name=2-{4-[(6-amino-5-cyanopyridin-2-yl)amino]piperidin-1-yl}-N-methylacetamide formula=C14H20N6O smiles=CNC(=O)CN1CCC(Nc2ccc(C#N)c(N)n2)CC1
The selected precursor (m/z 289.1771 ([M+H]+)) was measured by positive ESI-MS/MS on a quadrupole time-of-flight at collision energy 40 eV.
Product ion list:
high [30-100%]:
96.0813 [C6H10N+],187.0996 [C10H11N4+]
mid [5-30%]:
84.0803 [C5H10N+],101.0716 [C4H9N2O+],124.0762 [C7H10NO+]
low [0-5%]:
94.0658 [C6H8N+],164.1181 [C9H14N3+],172.0728
CCS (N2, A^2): 178.8
